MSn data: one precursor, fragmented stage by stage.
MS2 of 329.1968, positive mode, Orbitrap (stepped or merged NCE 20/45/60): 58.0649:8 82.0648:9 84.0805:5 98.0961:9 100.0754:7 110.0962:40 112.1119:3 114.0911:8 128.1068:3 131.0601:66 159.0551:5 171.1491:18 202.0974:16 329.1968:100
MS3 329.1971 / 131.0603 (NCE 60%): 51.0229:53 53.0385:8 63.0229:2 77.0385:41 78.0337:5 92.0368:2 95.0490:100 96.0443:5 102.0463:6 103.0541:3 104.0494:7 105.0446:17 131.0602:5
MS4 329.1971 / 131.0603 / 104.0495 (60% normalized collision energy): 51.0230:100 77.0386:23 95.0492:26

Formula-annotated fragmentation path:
C18H25N4O2+, minus C10H18N2O2 gives C8H7N2+, minus CHN gives C7H6N+
- Precursor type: [M+H]+
- Molecular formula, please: C18H24N4O2
- Tentative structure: CCN1CCC2OCCN(C(=O)Cc3ccc4cn[nH]c4c3)C2C1
